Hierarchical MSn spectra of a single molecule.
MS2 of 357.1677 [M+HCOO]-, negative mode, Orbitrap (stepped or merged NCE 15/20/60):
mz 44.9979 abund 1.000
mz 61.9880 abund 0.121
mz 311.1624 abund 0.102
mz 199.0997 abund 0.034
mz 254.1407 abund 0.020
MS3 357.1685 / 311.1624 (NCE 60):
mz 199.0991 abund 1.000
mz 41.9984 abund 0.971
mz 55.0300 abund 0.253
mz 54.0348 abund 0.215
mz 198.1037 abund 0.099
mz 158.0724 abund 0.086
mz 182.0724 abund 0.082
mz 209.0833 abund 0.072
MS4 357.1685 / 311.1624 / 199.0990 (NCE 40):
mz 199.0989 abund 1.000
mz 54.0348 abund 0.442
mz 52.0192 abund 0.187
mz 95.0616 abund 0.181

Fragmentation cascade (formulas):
C17H21N6O3-, minus CH2O2 gives C16H19N6O-, minus C5H8N2O gives C11H11N4-
- Which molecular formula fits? C16H20N6O
- Molecule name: 1-{1-[5,6-dimethyl-2-(pyridin-4-yl)pyrimidin-4-yl]azetidin-3-yl}-3-methylurea
- Propose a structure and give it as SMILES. CNC(=O)NC1CN(c2nc(-c3ccncc3)nc(C)c2C)C1
